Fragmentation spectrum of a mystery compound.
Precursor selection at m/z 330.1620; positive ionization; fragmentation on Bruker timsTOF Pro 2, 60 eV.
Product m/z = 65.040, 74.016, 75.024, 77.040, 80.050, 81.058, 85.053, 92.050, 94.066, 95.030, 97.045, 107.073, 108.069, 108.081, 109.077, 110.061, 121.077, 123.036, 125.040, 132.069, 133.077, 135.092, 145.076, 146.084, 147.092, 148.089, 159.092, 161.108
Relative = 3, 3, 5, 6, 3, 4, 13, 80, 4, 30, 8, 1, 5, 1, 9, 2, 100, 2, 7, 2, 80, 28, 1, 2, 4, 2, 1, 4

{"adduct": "[M+H]+", "formula": "C18H20FN3O2", "smiles": "Cc1cccc(N2CCN(C(=O)COc3ccc(F)cc3)CC2)n1", "name": "2-(4-fluorophenoxy)-1-[4-(6-methylpyridin-2-yl)piperazin-1-yl]ethan-1-one"}
